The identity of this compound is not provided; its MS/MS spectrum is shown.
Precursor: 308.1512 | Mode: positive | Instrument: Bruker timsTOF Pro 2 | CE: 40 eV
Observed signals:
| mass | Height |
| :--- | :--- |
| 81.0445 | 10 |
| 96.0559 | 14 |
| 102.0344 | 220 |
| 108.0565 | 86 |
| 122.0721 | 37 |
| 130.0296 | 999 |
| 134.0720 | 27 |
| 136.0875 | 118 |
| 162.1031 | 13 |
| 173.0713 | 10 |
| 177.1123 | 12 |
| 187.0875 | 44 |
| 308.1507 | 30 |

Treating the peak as [M+H]+ leaves a neutral of 308.1512 - 1.0073 = 307.1439 Da.
Formula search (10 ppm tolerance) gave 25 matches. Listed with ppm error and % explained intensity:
C14H18FN5O2 -1.7 ppm, 100%
C17H17N5O +2.0 ppm, 100%
C15H22N3O2P -3.4 ppm, 99%
C14H21N5OS -9.0 ppm, 100%
Parsimony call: C17H17N5O (+2.0 ppm, RDBE 12) beats C14H18FN5O2, which covers the fragments equally but needs more heteroatom kinds.
Consistent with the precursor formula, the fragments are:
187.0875 C11H11N2O+, loss of C6H7N3
136.0875 C7H10N3+, loss of C10H8N2O
130.0296 C8H4NO+, loss of C9H14N4
122.0721 C6H8N3+, loss of C11H10N2O
108.0565 C5H6N3+, loss of C12H12N2O
102.0344 C7H4N+, loss of C10H14N4O
For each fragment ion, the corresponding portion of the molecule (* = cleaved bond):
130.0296 *C(=O)c1ccc(C#N)cc1
102.0344 *c1ccc(C#N)cc1
The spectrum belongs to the C17H17N5O compound N#Cc1ccc(C(=O)N2CCCN(c3cccnn3)CC2)cc1.
